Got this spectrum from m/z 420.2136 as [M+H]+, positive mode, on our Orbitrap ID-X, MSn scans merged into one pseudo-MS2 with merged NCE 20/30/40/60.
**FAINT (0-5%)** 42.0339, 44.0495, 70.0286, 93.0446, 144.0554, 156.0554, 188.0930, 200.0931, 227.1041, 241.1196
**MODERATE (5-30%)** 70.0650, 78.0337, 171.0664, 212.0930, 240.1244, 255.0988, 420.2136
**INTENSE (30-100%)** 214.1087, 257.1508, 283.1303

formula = C22H25N7O2
smiles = CCOc1ccccc1NC(=O)N1CCN(c2ccc(Nc3cccnc3)nn2)CC1
